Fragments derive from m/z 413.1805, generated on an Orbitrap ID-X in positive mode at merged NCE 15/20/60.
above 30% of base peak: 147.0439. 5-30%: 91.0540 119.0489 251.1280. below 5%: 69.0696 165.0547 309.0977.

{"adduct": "[M+H]+", "neutral_mass": "412.1733", "formula": "C20H28O9", "class": "Fatty Acyls / Fatty acyl glycosides", "np_class": "Shikimates and Phenylpropanoids / Phenylpropanoids (C6-C3) / Cinnamic acids and derivatives", "groups": "ester, phenol, alcohol, glycoside, benzene ring", "smiles": "CC(CC(C)OC1OC(CO)C(O)C(O)C1O)OC(=O)C=Cc1ccc(O)cc1", "reported_from": "Vaccinium myrtillus"}
